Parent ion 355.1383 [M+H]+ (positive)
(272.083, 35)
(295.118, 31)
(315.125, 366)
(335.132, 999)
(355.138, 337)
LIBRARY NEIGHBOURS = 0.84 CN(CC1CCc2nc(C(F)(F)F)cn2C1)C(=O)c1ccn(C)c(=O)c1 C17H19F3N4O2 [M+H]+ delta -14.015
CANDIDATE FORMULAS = C16H17F3N4O2 (+1.9 ppm), C14H14N10O2 (+2.6 ppm), C21H20ClFN2 (+3.2 ppm), C13H24ClFN4O2S (+5.0 ppm), C15H21F3O6 (+5.6 ppm); 83 CHNOPSFCl formulas within 10 ppm
FORMULA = C16H17F3N4O2
GROUPS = amide, pyridine, piperidine, imidazole, trifluoromethyl
SMILES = Cn1ccc(C(=O)N2CCCC(c3ncc(C(F)(F)F)[nH]3)C2)cc1=O
INSTRUMENT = Bruker timsTOF Pro 2
COLLISION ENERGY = 20 eV
CCS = 178.3
